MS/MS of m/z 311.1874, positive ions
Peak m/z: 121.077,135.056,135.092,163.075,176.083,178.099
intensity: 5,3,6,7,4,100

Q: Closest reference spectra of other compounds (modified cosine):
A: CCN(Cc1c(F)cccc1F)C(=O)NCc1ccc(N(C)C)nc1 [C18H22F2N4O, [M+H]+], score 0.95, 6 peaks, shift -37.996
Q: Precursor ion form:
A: [M+H]+
Q: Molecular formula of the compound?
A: C18H22N4O
Q: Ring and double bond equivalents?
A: 10
Q: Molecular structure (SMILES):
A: CN(C)c1ccc(CNC(=O)N2CCc3ccccc3C2)cn1
Q: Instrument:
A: Bruker timsTOF Pro 2
Q: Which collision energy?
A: 40 eV
Q: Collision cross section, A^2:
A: 180.6
